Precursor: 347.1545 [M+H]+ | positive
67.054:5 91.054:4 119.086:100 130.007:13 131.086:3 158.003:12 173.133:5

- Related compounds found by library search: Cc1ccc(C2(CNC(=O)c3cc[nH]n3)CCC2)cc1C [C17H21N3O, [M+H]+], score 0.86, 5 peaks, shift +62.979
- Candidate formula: C17H22N4O2S
- Unsaturation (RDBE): 9
- Resolved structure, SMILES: Cc1ccc(C2(CNC(=O)CSc3n[nH]c(=O)[nH]3)CCC2)cc1C
- Instrument: Bruker timsTOF Pro 2
- Which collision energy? 40 eV
- CCS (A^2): 189.1
